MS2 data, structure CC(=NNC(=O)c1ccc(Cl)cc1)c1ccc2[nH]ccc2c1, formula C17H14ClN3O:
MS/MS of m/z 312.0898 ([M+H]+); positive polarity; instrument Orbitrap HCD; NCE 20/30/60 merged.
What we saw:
# SHORT [up to 5%]
138.9944 [C7H4ClO+], 195.0319 [C9H8ClN2O+]
# MEDIUM [5 to 30%]
89.0382 [C7H5+], 116.0494 [C8H6N+]
# TALL [over 30%]
134.0599, 144.0555, 157.0759 [C10H9N2+], 312.0895 [C17H15ClN3O+]
